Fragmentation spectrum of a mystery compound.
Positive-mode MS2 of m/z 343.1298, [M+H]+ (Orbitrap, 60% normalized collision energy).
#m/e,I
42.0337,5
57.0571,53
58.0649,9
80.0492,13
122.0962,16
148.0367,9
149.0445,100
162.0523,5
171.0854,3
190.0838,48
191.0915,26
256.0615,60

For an [M+H]+ ion, the uncharged species has mass 343.1298 - 1.0073 = 342.1225 Da.
Q: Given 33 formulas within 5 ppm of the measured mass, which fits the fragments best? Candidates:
C13H21F3N2O3S +0.1 ppm, 100%
C11H15F5N6O -0.7 ppm, 100%
C14H14F4N6 +2.7 ppm, 100%
Although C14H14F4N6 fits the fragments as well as C13H21F3N2O3S does, the formula is C13H21F3N2O3S (+0.1 ppm, RDBE 3).
Proposed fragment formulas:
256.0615 C9H13F3NO2S+, loss of C4H9NO
191.0915 C9H12F3N+, loss of C4H10NO3S
190.0838 C9H11F3N+, loss of C4H11NO3S
149.0445 C6H6F3N+, loss of C7H16NO3S
148.0367 C6H5F3N+, loss of C7H17NO3S
80.0492 C5H6N+, loss of C8H16F3NO3S
58.0649 C3H8N+, loss of C10H14F3NO3S
57.0571 C3H7N+, loss of C10H15F3NO3S
42.0337 C2H4N+, loss of C11H18F3NO3S
Rough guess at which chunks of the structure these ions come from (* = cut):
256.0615 *CN1CC2C(C(F)(F)F)(CCCS2(=O)=O)C1
58.0649 *NC(C)C
57.0571 *NC(C)C
Identified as CC(C)NC(=O)CN1CC2C(C(F)(F)F)(CCCS2(=O)=O)C1 (molecular formula C13H21F3N2O3S).
